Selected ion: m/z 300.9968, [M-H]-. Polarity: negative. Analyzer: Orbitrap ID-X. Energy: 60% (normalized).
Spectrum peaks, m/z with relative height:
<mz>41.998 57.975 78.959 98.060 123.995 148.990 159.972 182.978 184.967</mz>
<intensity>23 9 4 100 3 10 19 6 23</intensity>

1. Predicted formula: C12H12Cl2N2OS
2. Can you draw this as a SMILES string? O=C(NC(=S)Nc1ccc(Cl)cc1Cl)C1CCC1
